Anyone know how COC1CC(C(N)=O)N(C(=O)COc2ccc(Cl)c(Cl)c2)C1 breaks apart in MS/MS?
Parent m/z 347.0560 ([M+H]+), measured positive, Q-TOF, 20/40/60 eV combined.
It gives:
80.0503 [0.05] C5H6N+
100.0762 [0.07] C5H10NO+
108.9845 [0.06] C6H2Cl+
111.0001 [0.14] C6H4Cl+
113.0840 [0.02] C6H11NO+
144.9613 [0.33] C6H3Cl2+
146.9771 [0.13] C6H5Cl2+
172.9673 [0.08]
174.9718 [0.38] C7H5Cl2O+
242.0139 [0.07] C11H10Cl2NO+
274.0396 [0.21] C12H14Cl2NO2+
302.0345 [1.00] C13H14Cl2NO3+
